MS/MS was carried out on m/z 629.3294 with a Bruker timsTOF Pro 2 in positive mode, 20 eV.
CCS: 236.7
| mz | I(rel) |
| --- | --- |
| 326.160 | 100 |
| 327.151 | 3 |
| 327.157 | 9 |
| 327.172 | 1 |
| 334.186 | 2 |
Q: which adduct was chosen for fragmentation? [2M+Na]+. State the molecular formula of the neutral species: C15H21N5O2.
